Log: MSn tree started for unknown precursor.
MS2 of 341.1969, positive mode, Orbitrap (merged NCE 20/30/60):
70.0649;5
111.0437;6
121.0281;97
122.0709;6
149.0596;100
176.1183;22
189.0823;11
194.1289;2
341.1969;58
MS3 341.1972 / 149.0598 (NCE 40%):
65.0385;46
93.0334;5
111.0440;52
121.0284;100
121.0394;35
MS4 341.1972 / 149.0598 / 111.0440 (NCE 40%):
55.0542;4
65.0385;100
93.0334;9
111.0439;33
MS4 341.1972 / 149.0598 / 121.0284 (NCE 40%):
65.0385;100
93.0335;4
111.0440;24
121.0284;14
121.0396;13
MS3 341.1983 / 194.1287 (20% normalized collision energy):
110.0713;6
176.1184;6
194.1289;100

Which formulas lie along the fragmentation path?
C19H25N4O2+, minus C10H16N4 gives C9H9O2+, minus C3H2 gives C6H7O2+
C19H25N4O2+, minus C10H16N4 gives C9H9O2+, minus C2H4 gives C7H5O2+
Identify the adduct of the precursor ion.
[M+H]+
Determine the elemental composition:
C19H24N4O2
Can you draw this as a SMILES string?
CCOc1ccc(C(=O)NC2CCCN(c3ccc(C)nn3)C2)cc1
